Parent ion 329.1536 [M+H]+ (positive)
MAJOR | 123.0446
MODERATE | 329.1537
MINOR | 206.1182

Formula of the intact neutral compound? C15H24N2O4S
Give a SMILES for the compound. CCCS(=O)(=O)NC1CCN(C(=O)c2ccoc2CC)CC1
MS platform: Bruker timsTOF Pro 2
Energy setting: 20 eV
CCS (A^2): 175.4
